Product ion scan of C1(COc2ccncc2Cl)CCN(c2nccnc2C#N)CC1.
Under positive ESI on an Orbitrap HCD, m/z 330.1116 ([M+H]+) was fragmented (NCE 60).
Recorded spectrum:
69.069/0.62 [C5H9+]|81.069/0.15 [C6H9+]|130.005/0.16 [C5H5ClNO+]|133.050/1.00 [C6H5N4+]|147.066/0.38 [C7H7N4+]|173.082/0.16 [C9H9N4+]|184.087/0.15 [C11H10N3+]|201.113/0.99 [C11H13N4+]
